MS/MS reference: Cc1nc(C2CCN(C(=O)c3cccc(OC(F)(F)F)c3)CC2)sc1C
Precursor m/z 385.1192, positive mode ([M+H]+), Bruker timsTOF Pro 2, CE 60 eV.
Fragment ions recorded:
mass = [74.0166, 75.0242, 95.0302, 123.0362, 133.0269, 161.0217, 179.0320, 189.0193]
I = [4, 9, 80, 5, 3, 56, 3, 100]
annotation = ["", "", "", "", "C6H4F3+", "C7H4F3O+", "", ""]
CCS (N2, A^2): 181.8
